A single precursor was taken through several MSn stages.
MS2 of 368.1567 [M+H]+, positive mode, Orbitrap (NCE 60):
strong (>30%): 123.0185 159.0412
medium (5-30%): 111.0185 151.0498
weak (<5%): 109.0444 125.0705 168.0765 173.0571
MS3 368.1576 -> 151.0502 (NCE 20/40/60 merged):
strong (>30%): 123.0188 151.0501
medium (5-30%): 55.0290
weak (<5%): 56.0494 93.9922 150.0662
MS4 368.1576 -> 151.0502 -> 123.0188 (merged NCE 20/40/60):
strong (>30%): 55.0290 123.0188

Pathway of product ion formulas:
C18H21F3N3O2+ -(C11H14F3N)-> C7H7N2O2+ -(C2H4)-> C5H3N2O2+
Which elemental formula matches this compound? C18H20F3N3O2
In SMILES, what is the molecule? c1(C(NC(=O)c2cnn3c2OCCC3)C(C)C)cccc(C(F)(F)F)c1
